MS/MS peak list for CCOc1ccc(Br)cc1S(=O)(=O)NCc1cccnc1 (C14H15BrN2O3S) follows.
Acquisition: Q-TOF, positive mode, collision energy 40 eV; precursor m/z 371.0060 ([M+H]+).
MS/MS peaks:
79.0417 / 19 <C5H5N+> | 80.0490 / 11 <C5H6N+> | 92.0495 / 87 <C6H6N+> | 107.0606 / 100 <C6H7N2+> | 109.0762 / 35 <C6H9N2+> | 120.0573 / 4 <C8H8O+> | 218.9137 / 6 <C6H4BrO2S+>
CCS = 179.6
